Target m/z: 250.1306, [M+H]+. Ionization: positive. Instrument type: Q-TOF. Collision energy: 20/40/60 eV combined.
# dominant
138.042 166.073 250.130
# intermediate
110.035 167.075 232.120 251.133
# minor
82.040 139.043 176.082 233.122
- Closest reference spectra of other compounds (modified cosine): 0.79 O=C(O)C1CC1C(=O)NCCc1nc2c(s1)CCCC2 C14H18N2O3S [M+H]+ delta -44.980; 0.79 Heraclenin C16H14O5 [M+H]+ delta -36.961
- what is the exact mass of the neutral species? 249.1226
- Composition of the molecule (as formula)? C11H15N5O2
- Substructure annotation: alcohol; pyrimidine
- Inferred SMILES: C1CC(O)(Cn2cnc3c(nnn3CC)c2=O)C1
